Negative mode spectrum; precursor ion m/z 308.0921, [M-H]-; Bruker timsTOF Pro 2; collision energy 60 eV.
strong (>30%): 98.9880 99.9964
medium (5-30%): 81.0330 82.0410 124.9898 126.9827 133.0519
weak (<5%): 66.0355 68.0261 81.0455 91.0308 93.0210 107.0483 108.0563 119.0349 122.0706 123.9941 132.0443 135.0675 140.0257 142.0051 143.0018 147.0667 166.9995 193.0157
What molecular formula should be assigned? C13H16ClN5O2
What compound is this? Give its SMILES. c1(C2CC(OC)CN2C(=O)c2cc(Cl)c[nH]2)nncn1C
